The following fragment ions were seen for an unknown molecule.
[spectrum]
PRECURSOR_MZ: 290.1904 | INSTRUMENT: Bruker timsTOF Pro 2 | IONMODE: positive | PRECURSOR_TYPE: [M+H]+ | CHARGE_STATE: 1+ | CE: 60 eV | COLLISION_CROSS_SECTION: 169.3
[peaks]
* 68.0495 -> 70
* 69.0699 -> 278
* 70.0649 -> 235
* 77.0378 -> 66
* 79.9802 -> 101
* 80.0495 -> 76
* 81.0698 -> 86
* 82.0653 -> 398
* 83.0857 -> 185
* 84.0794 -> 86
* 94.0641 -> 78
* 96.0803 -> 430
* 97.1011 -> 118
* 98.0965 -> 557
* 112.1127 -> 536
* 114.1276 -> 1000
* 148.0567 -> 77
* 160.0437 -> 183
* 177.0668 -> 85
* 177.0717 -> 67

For [M+H]+ the neutral molecule weighs 290.1904 - 1.0073 = 289.1831.
Even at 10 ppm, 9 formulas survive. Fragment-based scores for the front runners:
C21H23N +0.3 ppm, 55%
C11H21F2N7 +1.6 ppm, 59%
C13H27N3O2S +2.5 ppm, 63%
C18H24FNO -3.7 ppm, 55%
C15H25F2NO2 -7.6 ppm, 54%
The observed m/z 79.9802 matches H2NO2S+, which is contained in C13H27N3O2S and absent from C11H21F2N7.
We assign C13H27N3O2S, which fits the MS/MS peaks best (+2.5 ppm; RDBE = 2).
Peak-by-peak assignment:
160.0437 C6H10NO2S+, loss of C7H18N2
114.1276 C7H16N+, loss of C6H12N2O2S
112.1127 C7H14N+, loss of C6H14N2O2S
98.0965 C6H12N+, loss of C7H16N2O2S
96.0803 C6H10N+, loss of C7H18N2O2S
83.0857 C6H11+, loss of C7H17N3O2S
82.0653 C5H8N+, loss of C8H20N2O2S
70.0649 C4H8N+, loss of C9H20N2O2S
69.0699 C5H9+, loss of C8H19N3O2S
Fragment-to-structure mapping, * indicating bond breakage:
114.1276 *N1CC(C)CC(C)C1
112.1127 *N1CC(C)CC(C)C1
82.0653 *CC(N)CC(*)C
69.0699 *C(C)CC(*)C
Name: 1-[(3,5-dimethylpiperidin-1-yl)sulfonyl]-2-methylpiperidin-4-amine; Formula: C13H27N3O2S; SMILES: CC1CC(C)CN(S(=O)(=O)N2CCC(N)CC2C)C1
